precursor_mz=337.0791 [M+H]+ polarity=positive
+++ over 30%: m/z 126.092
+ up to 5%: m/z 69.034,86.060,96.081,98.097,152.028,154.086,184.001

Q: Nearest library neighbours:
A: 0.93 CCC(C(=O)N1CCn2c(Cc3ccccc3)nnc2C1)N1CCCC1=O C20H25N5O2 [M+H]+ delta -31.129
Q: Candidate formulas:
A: C14H16N4O2S2 (+1.1 ppm), C11H23ClFO4PS (-2.7 ppm), C10H17Cl2F3N4O (-4.0 ppm), C11H15ClF2N6S (-5.1 ppm); 111 CHNOPSFCl formulas within 10 ppm
Q: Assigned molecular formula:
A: C14H16N4O2S2
Q: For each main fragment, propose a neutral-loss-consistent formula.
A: 126.092 C7H12NO+; 98.097 C6H12N+
Q: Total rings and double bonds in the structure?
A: 9
Q: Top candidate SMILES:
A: c1(-c2nsc(NC(=O)C(CC)N3CCCC3=O)n2)ccsc1
Q: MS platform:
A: Bruker timsTOF Pro 2
Q: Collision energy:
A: 40 eV
Q: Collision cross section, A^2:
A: 177.9
